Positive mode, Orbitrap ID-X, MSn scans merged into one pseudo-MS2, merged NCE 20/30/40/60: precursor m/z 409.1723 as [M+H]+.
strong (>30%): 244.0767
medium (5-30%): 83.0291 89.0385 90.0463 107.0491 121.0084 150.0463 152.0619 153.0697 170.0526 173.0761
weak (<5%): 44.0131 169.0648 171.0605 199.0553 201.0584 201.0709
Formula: C24H22F2N2O2
Groups: amide, tertiary amine, benzene ring, pyrrolidine, aryl fluoride
Smiles: NC(=O)c1ccc(Oc2ccc(CN3CCCC3c3cccc(F)c3)cc2)c(F)c1
